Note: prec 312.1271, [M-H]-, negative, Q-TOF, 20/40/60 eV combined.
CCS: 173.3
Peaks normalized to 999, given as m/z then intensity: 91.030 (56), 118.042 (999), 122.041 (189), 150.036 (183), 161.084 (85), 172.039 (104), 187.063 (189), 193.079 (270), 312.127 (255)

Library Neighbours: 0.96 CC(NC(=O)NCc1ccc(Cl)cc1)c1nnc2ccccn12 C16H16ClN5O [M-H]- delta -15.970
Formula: C16H16FN5O
Fragments: 193.079 C10H10FN2O-, 187.063 C9H7N4O-, 172.039 C8H4N4O-, 161.084 C8H9N4-, 150.036 C8H5FNO-, 122.041 C7H5FN-, 118.042 C6H4N3-
Groups: urea; benzene ring; pyridine; aryl fluoride
Smiles: CC(NC(=O)NCc1ccc(F)cc1)c1nnc2ccccn12
